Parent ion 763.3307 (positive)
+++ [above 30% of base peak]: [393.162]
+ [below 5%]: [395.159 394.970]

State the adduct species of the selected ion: [2M+Na]+
Neutral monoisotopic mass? 370.1715
What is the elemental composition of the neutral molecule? C21H26N2O2S
Q: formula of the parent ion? C42H52N4NaO4S2+
MS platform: Bruker timsTOF Pro 2
Energy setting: 20 eV
Collision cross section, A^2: 266.4
